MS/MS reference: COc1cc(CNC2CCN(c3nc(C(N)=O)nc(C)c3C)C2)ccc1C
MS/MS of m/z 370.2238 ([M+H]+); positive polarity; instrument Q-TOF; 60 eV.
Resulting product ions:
77.039 = 19 [C6H5+] / 79.055 = 7 [C6H7+] / 91.055 = 18 [C7H7+] / 92.063 = 8 [C7H8+] / 103.055 = 20 [C8H7+] / 105.071 = 29 [C8H9+] / 119.050 = 2 [C8H7O+] / 120.058 = 30 [C6H6N3+] / 134.073 = 2 [C7H8N3+] / 135.081 = 100 [C9H11O+] / 163.098 = 9 [C8H11N4+]
Collision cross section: 192.4
